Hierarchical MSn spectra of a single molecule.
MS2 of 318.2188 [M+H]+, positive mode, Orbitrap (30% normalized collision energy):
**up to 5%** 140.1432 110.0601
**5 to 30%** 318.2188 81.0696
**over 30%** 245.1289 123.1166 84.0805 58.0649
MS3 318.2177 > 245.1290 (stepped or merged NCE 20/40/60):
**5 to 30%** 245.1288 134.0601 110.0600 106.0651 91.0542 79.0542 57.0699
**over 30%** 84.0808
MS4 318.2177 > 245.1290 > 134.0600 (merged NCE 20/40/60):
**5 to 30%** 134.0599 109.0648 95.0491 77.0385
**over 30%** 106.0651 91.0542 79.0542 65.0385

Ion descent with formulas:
C18H28N3O2+ -(C4H11N)-> C14H17N2O2+ -(C6H9NO)-> C8H8NO+
{"formula": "C18H27N3O2", "smiles": "N(C(=O)C(=O)Nc1ccc(C)cc1)C1CC(C)(C)NC(C)(C)C1"}
